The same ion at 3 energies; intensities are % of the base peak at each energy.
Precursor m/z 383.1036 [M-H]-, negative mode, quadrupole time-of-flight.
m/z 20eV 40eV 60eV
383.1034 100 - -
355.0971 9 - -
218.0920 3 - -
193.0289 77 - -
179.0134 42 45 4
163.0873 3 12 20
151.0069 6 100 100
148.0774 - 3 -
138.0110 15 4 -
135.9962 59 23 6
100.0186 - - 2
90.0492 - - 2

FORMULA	C18H17ClN6O2
SMILES	c1ccc(Cl)cc1-c1nnn(CC(=O)Nc2ccc(C(=O)N(C)C)cc2)n1
